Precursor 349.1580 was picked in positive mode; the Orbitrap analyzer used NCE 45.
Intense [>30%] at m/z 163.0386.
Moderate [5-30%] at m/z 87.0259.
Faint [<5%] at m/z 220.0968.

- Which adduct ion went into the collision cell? [M+H]+
- Give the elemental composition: C18H24N2O3S
- Key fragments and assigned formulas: 220.0968 C12H14NO3+, 163.0386 C9H7O3+, 87.0259 C4H7S+
- Substructures: amide, tertiary amine, thioether, benzene ring
- Inferred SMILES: O=C(c1cccc2c1OCCO2)N1CCCN(C2CCSC2)CC1
